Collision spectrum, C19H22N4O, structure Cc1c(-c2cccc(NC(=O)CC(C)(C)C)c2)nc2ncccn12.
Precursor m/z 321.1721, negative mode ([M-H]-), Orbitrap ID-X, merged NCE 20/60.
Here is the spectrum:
+, 0-5%	97.0652 [C6H9O-], 141.0702, 263.0923 [C15H11N4O-]
++, 5-30%	223.0979 [C13H11N4-]
+++, 30-100%	321.1721 [C19H21N4O-]
